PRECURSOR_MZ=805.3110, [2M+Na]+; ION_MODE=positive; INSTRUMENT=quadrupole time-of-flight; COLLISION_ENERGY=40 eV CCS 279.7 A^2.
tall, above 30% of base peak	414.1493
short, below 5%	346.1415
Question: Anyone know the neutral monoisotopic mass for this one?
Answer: 391.1595
Question: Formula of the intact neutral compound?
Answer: C21H23F2NO4
Question: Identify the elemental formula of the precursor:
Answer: C42H46F4N2NaO8+
Question: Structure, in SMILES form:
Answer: COc1ccc(C(=O)NCC2(c3ccccc3)CCOCC2)c(OC(F)F)c1
